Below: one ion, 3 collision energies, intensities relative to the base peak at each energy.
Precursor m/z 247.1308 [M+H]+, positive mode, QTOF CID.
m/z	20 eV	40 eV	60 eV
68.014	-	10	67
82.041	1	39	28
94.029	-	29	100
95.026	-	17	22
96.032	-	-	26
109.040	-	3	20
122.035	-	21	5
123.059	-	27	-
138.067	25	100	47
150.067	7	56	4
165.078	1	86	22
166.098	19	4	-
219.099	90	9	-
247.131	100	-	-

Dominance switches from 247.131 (C11H15N6O+) to 94.029 (C5H4NO+) across the collision energy range.
Q: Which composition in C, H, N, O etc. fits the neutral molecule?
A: C11H14N6O
Q: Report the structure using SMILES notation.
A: CCOc1cc(N2CCn3cnnc3C2)ncn1
